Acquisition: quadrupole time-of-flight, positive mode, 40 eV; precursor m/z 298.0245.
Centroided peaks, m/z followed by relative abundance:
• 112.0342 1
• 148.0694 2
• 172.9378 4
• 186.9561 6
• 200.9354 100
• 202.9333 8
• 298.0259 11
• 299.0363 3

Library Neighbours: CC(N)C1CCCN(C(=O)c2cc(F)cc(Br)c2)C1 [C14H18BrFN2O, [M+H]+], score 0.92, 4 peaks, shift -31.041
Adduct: [M+H-NH3]+
Formula: C13H16BrFN2O
Precursor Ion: C13H14BrFNO+
Fragments: 200.9354 C7H3BrFO+
Smiles: NCC1CCCCN1C(=O)c1ccc(F)cc1Br
